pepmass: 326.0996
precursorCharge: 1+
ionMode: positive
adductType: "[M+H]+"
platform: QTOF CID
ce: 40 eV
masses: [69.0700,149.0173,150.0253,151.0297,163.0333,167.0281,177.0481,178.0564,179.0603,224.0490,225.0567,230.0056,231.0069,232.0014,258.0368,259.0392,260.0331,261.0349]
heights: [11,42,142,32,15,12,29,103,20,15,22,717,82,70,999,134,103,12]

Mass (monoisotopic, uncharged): 325.0919. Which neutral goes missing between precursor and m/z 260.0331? C2H10O2. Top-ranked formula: C14H19N3O2S2. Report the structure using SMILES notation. c12cc(S(N)(=O)=O)ccc1n(CC)c(SC1CCCC1)n2.
